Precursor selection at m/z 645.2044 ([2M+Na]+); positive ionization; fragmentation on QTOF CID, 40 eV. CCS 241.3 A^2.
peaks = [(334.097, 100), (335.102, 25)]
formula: C17H14FN3O2
